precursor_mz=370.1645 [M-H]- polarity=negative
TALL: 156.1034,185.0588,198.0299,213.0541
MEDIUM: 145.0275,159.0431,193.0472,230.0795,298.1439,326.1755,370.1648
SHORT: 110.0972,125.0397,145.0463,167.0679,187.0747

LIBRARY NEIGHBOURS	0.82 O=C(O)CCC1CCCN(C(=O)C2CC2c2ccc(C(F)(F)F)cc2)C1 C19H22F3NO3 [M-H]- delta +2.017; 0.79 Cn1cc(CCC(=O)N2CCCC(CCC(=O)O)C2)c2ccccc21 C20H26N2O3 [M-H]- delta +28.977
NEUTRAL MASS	371.1708
FORMULA	C19H24F3NO3
SMILES	FC(F)(F)c1cccc(CC(C)C(=O)N2CCCC(CCC(=O)O)C2)c1
NAME	3-(1-{2-methyl-3-[3-(trifluoromethyl)phenyl]propanoyl}piperidin-3-yl)propanoic acid
INSTRUMENT	Bruker timsTOF Pro 2
COLLISION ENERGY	40 eV
CCS	180.6
